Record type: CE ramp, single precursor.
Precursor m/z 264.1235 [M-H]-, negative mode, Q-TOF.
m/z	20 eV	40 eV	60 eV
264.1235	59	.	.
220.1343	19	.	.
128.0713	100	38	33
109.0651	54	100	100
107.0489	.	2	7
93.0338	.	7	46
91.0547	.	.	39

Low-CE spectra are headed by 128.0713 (C6H10NO2-); high-CE spectra are headed by 109.0651 (C7H9O-).
Main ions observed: 220.1343 C13H18NO2-, 128.0713 C6H10NO2-, 109.0651 C7H9O-, 93.0338 C6H5O-, 91.0547 C7H7-
So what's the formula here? C14H19NO4
Candidate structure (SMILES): Cc1ccc(CCC(=O)N2CCCC(C(=O)O)C2)o1
